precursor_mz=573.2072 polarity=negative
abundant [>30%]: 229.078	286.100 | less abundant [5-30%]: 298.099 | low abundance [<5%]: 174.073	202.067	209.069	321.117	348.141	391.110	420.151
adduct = [2M-H]-
neutral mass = 287.1070
formula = C15H14FN3O2
fragments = 286.100 C15H13FN3O2-
groups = amide, benzene ring, pyrimidine, aryl fluoride
smiles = CNC(=O)c1cnc(C=Cc2ccc(F)c(C)c2)[nH]c1=O
instrument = Bruker timsTOF Pro 2
collision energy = 60 eV
ccs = 246.6
